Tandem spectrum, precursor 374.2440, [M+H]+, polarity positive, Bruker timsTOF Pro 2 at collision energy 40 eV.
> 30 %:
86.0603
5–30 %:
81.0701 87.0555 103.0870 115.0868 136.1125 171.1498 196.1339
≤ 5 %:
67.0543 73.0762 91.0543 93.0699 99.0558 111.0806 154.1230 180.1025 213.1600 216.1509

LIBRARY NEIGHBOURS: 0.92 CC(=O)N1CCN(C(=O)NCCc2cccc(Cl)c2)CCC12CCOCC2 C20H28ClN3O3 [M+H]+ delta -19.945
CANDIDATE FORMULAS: C21H31N3O3 (+0.5 ppm), C21H31F4N (-6.8 ppm), C17H35N5S2 (+8.9 ppm); 28 CHNOPSFCl formulas within 10 ppm
FORMULA: C21H31N3O3
FRAGMENTS: 196.1339 C11H18NO2+, 171.1498 C9H19N2O+, 136.1125 C9H14N+, 115.0868 C5H11N2O+, 99.0558 C4H7N2O+, 87.0555 C3H7N2O+, 86.0603 C4H8NO+, 81.0701 C6H9+
SMILES: CC(=O)N1CCN(C(=O)NCCCc2ccccc2)CCC12CCOCC2
